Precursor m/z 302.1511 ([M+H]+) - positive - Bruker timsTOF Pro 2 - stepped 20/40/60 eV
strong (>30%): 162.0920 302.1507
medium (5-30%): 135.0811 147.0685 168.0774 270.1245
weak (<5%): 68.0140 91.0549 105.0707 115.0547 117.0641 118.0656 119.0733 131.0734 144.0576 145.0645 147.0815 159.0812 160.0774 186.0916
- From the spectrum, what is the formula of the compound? C16H19N3O3
- Write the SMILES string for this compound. COCc1nc(O)cc(N2CCc3ccc(OC)cc3C2)n1
- Can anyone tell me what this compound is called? 6-(7-methoxy-1,2,3,4-tetrahydroisoquinolin-2-yl)-2-(methoxymethyl)pyrimidin-4-ol
